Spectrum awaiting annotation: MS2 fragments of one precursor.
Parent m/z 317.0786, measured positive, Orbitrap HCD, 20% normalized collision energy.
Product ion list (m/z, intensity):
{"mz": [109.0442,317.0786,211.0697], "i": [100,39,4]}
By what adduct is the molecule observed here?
[M+H]+
Provide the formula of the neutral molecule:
C13H17FN2O2S2
Substructures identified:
sulfonamide; thioether; benzene ring; aryl fluoride
Annotated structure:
CCCS(=O)(=O)N1CCN=C1SCc1ccccc1F
